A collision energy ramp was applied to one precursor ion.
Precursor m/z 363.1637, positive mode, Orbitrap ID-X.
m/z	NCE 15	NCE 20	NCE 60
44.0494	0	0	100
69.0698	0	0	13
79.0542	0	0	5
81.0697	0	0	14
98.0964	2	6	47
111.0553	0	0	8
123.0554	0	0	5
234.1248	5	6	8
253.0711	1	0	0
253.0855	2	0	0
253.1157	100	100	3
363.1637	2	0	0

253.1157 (C13H15F2N2O+) is most intense at low collision energy but is overtaken by 44.0494 (C2H6N+) at high collision energy.
ADDUCT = [M+H]+
FRAGMENTS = 253.1157 C13H15F2N2O+; 98.0964 C6H12N+; 81.0697 C6H9+; 69.0698 C5H9+; 44.0494 C2H6N+
FORMULA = C18H20F2N4O2
SMILES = Cc1cnc(OCC2CCCN(C(=O)Nc3c(F)cccc3F)C2)nc1
